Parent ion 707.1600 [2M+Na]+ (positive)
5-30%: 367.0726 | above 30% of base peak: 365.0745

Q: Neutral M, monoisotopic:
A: 342.0850
Q: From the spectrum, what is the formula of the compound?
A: C15H16F2N2O3S
Q: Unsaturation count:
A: 8
Q: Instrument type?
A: Bruker timsTOF Pro 2
Q: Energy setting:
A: 20/40/60 eV combined
Q: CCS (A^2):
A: 257.9
